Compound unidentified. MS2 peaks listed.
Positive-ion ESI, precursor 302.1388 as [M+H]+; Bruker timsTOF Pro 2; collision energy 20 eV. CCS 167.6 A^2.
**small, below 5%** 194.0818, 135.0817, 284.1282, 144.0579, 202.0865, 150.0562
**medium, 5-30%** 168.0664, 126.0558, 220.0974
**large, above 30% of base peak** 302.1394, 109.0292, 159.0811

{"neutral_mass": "301.1314", "precursor_ion": "C17H20NO4+", "fragments": "220.0974 C12H14NO3+, 168.0664 C8H10NO3+, 159.0811 C11H11O+, 126.0558 C6H8NO2+, 109.0292 C6H5O2+", "formula": "C17H19NO4", "smiles": "COc1cccc(C2CC(O)CN2C(=O)c2ccoc2C)c1"}
